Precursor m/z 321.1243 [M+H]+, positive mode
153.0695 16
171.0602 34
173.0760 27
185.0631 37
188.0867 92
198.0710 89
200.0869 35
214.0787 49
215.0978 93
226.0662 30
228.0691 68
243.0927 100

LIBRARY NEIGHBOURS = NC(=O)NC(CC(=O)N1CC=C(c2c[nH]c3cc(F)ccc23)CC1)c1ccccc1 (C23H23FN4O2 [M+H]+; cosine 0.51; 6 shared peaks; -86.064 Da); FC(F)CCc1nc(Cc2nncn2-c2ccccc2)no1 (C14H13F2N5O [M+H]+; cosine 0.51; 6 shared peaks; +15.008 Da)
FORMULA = C16H17FN2O4
SMILES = COC(=O)C1C(c2cccc(F)c2)c2c([nH][nH]c2=O)CC1(C)O
NAME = methyl 4-(3-fluorophenyl)-3,6-dihydroxy-6-methyl-4,5,6,7-tetrahydro-1H-indazole-5-carboxylate
INSTRUMENT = Orbitrap ID-X
COLLISION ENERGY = NCE 60%
